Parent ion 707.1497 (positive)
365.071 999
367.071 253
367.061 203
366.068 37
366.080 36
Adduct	[2M+Na]+
Formula	C15H19ClN2O3S
Precursor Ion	C30H38Cl2N4NaO6S2+
Rdbe	7
Instrument	Bruker timsTOF Pro 2
Collision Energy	40 eV
Ccs	243.3
